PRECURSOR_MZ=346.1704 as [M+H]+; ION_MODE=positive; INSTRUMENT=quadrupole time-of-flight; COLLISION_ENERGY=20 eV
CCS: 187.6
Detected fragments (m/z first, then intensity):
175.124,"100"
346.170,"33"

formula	C17H23N5OS
fragments	175.124 C11H15N2+
rdbe	9
smiles	CC(C)c1nnc(NC(=O)C2CCCCN2Cc2ccncc2)s1
